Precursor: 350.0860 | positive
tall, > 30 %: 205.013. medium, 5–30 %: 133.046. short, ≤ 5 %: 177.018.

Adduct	[M+H]+
Candidate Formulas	C17H16FNO4S (+0.9 ppm), C10H20ClNO10 (+3.3 ppm), C11H25Cl2N3OS2 (-8.3 ppm); 96 CHNOPSFCl formulas within 10 ppm
Formula	C17H16FNO4S
Rdbe	10
Smiles	C(=O)(O)CC1CN(C(=O)c2ccc(-c3ccc(F)cc3)s2)CCO1
Instrument	Bruker timsTOF Pro 2
Collision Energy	40 eV
Ccs	179.4
